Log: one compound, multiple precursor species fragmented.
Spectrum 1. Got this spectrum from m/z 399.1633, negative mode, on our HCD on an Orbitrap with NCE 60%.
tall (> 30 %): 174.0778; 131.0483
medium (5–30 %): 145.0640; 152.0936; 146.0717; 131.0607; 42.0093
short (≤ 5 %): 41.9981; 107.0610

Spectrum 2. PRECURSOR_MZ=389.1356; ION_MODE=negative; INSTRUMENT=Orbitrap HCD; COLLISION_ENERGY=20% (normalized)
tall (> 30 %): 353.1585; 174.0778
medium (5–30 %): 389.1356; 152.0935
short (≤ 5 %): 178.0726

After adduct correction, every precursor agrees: 354.1651 from 399.1633 as [M+HCOO]-, 354.1662 from 389.1356 as [M+Cl]-.
Formula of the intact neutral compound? C15H18N10O. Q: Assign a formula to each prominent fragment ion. from the [M+Cl]- precursor, 353.1585 C15H17N10O-; 174.0778 C8H8N5-; 152.0935 C6H10N5-. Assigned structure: Cc1nnnn1-c1cccc(NC(=O)NC2CCc3nnnn3CC2)c1.
